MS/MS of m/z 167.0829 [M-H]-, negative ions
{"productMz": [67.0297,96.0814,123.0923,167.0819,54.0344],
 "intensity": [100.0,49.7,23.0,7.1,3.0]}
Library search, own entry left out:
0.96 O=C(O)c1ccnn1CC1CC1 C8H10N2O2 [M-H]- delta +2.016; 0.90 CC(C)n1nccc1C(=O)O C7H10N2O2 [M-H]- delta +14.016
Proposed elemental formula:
C8H12N2O2
Major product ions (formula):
123.0923 C7H11N2-, 67.0297 C3H3N2-
Molecular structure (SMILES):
C(C)(C)Cn1nccc1C(=O)O
Which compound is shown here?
1-ISOBUTYL-1H-PYRAZOLE-5-CARBOXYLIC ACID
Instrument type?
Orbitrap ID-X
Which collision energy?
20% (normalized)
